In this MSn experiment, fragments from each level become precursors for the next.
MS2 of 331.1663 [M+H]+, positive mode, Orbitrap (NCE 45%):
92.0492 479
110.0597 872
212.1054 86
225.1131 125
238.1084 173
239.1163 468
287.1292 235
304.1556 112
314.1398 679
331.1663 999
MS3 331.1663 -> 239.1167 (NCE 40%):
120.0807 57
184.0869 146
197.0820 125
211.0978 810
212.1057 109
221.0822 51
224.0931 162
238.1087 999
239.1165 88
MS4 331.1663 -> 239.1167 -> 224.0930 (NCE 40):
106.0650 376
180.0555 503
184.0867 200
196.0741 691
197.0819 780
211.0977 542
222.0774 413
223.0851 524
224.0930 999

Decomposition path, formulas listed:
C19H19N6+ -(C6H6N)-> C13H13N5+ -(CH3)-> C12H10N5+
Q: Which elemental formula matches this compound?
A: C19H18N6
Q: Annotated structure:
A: Cc1ccc(-n2ncc3c(NCc4ccccn4)ncnc32)cc1C
